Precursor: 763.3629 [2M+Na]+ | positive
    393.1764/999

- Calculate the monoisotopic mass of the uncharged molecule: 370.1868
- Candidate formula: C19H25F3N2O2
- Determine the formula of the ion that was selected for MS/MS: C38H50F6N4NaO4+
- Instrument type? Bruker timsTOF Pro 2
- Energy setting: stepped 20/40/60 eV
- CCS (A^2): 259.3
